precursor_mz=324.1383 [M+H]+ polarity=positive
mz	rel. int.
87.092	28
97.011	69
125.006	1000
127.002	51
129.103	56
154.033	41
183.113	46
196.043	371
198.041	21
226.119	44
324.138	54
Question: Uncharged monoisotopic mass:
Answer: 323.1304
Question: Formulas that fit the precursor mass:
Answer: C15H18F5NO (+0.5 ppm), C15H21N3O3S (+2.0 ppm), C12H20ClF2N5O (-4.4 ppm), C13H18FN7S (-5.6 ppm), C12H17N7O4 (-9.8 ppm); 42 CHNOPSFCl formulas within 10 ppm
Question: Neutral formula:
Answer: C15H21N3O3S
Question: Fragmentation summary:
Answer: 196.043 C9H10NO2S+, 125.006 C6H5OS+, 97.011 C5H5S+
Question: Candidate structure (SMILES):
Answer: CC(=O)N1CCN(C(=O)CCNC(=O)c2sccc2C)CC1
Question: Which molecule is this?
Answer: N-[3-(4-acetylpiperazin-1-yl)-3-oxopropyl]-3-methylthiophene-2-carboxamide
Question: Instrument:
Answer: Bruker timsTOF Pro 2
Question: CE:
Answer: 20/40/60 eV combined
Question: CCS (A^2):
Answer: 176.8
